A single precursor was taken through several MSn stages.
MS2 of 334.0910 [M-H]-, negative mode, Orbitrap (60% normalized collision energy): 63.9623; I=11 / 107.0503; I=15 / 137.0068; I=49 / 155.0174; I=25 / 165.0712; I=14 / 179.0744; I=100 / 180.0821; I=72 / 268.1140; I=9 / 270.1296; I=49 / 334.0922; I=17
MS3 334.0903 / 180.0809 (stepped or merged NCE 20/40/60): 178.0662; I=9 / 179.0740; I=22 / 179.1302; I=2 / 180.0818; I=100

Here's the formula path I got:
C20H16NO2S-, minus C7H6O2S gives C13H10N-
Based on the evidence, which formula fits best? C20H17NO2S. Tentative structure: Cc1ccccc1S(=O)(=O)Nc1ccc2c(c1)Cc1ccccc1-2.
